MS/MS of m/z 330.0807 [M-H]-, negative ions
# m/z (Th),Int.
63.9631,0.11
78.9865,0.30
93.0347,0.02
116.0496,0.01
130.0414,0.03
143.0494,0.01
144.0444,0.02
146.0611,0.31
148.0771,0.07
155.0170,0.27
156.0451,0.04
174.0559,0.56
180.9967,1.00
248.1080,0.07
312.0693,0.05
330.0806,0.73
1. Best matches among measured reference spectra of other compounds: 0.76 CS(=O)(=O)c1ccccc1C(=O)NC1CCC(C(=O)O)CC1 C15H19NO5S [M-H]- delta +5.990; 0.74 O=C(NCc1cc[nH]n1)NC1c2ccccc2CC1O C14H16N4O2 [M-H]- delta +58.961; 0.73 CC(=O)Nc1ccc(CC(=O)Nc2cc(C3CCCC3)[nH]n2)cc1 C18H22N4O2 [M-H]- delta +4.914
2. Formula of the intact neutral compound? C17H17NO4S
3. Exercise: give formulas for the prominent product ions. 180.9967 C8H5O3S-; 174.0559 C10H8NO2-; 155.0170 C7H7O2S-; 146.0611 C9H8NO-; 78.9865 CH3O2S-
4. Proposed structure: CS(=O)(=O)c1ccccc1C(=O)NC1c2ccccc2CC1O
5. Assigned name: N-(2-hydroxy-2,3-dihydro-1H-inden-1-yl)-2-methanesulfonylbenzamide
6. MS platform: Bruker timsTOF Pro 2
7. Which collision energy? stepped 20/40/60 eV
8. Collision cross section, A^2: 175.3
